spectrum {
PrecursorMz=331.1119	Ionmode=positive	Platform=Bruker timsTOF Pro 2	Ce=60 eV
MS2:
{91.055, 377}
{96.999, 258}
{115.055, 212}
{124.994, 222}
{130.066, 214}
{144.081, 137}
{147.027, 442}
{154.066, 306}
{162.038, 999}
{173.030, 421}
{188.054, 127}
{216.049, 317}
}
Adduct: [M+H]+
Formula: C17H18N2O3S
Smiles: O=C(O)C1CCN(C(=O)c2csc(CCc3ccccc3)n2)C1
